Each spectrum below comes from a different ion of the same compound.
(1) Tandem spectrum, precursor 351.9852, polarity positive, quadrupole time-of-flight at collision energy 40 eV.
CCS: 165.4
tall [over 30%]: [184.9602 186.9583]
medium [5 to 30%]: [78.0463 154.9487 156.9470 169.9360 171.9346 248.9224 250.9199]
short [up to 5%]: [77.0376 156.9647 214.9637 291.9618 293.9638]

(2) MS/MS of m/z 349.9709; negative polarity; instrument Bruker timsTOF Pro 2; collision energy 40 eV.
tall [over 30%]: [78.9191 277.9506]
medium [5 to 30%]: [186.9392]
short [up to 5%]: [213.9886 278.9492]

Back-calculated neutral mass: 350.9779 from 351.9852 as [M+H]+; 350.9782 from 349.9709 as [M-H]-.
{"formula": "C11H14BrNO5S", "fragments": "from the [M+H]+ precursor, 248.9224 C7H6BrO3S+, 184.9602 C7H6BrO+, 169.9360 C6H3BrO+, 154.9487 C6H4Br+, 78.0463 C6H6+", "smiles": "COc1cc(Br)cc(S(=O)(=O)N(C)CCC(=O)O)c1"}
